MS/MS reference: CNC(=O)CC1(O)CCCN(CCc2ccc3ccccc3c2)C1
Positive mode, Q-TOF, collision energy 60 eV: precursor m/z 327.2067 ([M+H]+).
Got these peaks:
strong (>30%): 155.0858 [C12H11+] 153.0703 [C12H9+] 154.0777 [C12H10+]
medium (5-30%): 129.0701 [C10H9+] 127.0546 [C10H7+] 115.0546 128.0622 [C10H8+] 152.0623 [C12H8+] 77.0391 [C6H5+]
weak (<5%): 96.0812 [C6H10N+] 112.0761 [C6H10NO+]
